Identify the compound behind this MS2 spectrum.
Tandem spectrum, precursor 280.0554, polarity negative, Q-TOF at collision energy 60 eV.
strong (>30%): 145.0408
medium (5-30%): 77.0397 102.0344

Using [M-H]-, the arithmetic 280.0554 + 1.0073 gives 281.0627 Da for M.
Of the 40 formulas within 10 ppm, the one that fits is C15H11N3OS (+1.4 ppm, RDBE 12).
Fragment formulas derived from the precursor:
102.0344 C7H4N-, loss of C8H6N2OS
77.0397 C6H5-, loss of C9H5N3OS
The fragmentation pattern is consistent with O=C(Nc1nc(-c2ccccc2)ns1)c1ccccc1, formula C15H11N3OS.
